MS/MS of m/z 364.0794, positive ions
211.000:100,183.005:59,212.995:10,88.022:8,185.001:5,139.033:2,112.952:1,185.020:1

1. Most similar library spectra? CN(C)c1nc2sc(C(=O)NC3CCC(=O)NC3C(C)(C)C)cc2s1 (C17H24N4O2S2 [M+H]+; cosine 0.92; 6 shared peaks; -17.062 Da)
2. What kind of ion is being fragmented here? [M+H]+
3. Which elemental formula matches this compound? C16H17N3O3S2
4. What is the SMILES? COc1ccc(OC)c(NC(=O)c2cc3sc(N(C)C)nc3s2)c1
5. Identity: N-(2,5-dimethoxyphenyl)-2-(dimethylamino)thieno[2,3-d][1,3]thiazole-5-carboxamide
6. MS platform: Bruker timsTOF Pro 2
7. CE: 40 eV
8. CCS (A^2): 186.2
